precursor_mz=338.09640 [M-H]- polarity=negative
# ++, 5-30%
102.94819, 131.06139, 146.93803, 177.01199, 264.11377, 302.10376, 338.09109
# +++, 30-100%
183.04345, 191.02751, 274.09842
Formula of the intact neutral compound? C18H17N3O2S
What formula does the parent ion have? C18H16N3O2S-
Major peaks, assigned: 191.02751 C9H7N2OS-; 177.01199 C8H5N2OS-
Which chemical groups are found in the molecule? amide, thioether, benzene ring, furan
Connectivity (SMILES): Cc1cc(C)cc(NC(=O)CSc2ccc(-c3ccco3)nn2)c1
Which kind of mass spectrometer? Orbitrap ID-X, MSn scans merged into one pseudo-MS2
Energy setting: stepped or merged NCE 20/30/40/60
